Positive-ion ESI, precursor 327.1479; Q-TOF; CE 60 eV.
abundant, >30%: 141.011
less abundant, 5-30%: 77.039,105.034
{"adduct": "[M+H]+", "formula": "C16H23ClN2O3", "precursor_ion": "C16H24ClN2O3+", "diagnostic_ions": "77.039 = phenyl", "rdbe": "6", "name": "(2R,3S)-4-{[3-chloro-4-(propan-2-yloxy)phenyl]methyl}-2-methylmorpholine-3-carboxamide", "smiles": "CC(C)Oc1ccc(CN2CCOC(C)C2C(N)=O)cc1Cl"}
